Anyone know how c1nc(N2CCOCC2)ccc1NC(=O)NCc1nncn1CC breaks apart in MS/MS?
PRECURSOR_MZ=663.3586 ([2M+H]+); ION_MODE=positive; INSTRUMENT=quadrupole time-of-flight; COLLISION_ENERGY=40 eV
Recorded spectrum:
- 127.0981 | 87 "C5H11N4+"
- 153.0786 | 6 "C6H9N4O+"
- 180.1137 | 2 "C9H14N3O+"
- 206.0928 | 90 "C10H12N3O2+"
- 207.0902 | 2
- 332.1833 | 100 "C15H22N7O2+"
CCS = 249.1
